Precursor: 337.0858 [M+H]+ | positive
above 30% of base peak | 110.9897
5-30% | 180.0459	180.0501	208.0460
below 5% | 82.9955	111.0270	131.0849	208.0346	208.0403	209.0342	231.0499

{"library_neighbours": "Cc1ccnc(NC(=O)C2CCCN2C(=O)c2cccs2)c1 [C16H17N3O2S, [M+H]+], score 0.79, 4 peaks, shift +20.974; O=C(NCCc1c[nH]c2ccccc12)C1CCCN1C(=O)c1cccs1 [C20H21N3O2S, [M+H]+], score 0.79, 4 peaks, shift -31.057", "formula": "C15H16N2O5S", "fragments": "110.9897 C5H3OS+", "rdbe": "9", "smiles": "O=C(O)C1CCCCN1S(=O)(=O)c1ccccc1-c1ccno1", "instrument": "Bruker timsTOF Pro 2", "collision_energy": "20/40/60 eV combined", "ccs": "174.3"}
